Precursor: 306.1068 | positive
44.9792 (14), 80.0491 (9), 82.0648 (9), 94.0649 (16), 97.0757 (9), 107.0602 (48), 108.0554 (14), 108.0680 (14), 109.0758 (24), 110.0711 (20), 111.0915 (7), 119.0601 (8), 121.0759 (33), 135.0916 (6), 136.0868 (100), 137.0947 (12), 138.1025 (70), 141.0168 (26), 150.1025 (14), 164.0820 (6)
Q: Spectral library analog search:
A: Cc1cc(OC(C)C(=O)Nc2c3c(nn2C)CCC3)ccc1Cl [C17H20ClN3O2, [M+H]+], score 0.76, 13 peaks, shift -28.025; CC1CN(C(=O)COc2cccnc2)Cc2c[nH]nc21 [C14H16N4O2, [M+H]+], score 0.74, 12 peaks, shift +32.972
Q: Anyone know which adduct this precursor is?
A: [M+H]+
Q: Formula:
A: C15H16FN3OS
Q: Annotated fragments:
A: 141.0168 C7H6FS+; 138.1025 C7H12N3+; 136.0868 C7H10N3+; 121.0759 C7H9N2+; 110.0711 C5H8N3+; 109.0758 C6H9N2+; 108.0680 C6H8N2+; 107.0602 C6H7N2+
Q: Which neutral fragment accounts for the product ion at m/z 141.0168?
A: C8H11N3O
Q: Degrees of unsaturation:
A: 9
Q: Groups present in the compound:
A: amide, thioether, benzene ring, pyrazole, aryl fluoride
Q: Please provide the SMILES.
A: C1CCc2c1nn(C)c2NC(=O)CSc1ccc(F)cc1
Q: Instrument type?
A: Orbitrap ID-X
Q: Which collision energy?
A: 60% (normalized)
